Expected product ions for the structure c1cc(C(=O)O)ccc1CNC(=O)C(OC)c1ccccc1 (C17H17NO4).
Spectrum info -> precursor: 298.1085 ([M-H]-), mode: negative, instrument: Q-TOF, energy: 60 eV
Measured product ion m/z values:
>30%: [116.051 117.034 131.036]
5-30%: [104.052 144.042 192.080]
<5%: [107.050 134.038 144.065]
Collision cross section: 185.1
